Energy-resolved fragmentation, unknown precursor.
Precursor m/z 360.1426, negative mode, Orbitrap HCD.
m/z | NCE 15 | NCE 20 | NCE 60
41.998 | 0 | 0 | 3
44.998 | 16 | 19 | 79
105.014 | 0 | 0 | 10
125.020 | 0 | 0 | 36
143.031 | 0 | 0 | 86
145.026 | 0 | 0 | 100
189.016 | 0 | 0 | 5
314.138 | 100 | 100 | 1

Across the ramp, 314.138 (C16H19F3NO2-) is the base peak at the low end and 145.026 (C7H4F3-) at the high end.
1. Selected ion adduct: [M+HCOO]-
2. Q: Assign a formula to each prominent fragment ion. 314.138 C16H19F3NO2-; 145.026 C7H4F3-; 125.020 C7H3F2-
3. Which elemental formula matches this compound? C16H20F3NO2
4. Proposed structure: c1cc(C(F)F)c(F)cc1C(=O)NC(C)(C)C1CCOCC1
